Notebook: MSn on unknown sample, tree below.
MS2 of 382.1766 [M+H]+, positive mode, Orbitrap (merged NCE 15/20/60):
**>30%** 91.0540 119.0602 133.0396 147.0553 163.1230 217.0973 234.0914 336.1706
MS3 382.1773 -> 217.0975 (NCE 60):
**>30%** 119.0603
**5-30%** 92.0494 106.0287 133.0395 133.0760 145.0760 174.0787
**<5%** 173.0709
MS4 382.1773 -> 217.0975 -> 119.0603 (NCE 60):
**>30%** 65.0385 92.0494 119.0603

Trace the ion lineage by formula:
C21H24N3O4+ -(C9H11NO2)-> C12H13N2O2+ -(C5H6O2)-> C7H7N2+
Question: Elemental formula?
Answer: C21H23N3O4
Question: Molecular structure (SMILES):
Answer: CC(C)C1C(=O)Nc2ccccc2N1C(=O)NC(Cc1ccccc1)C(=O)O
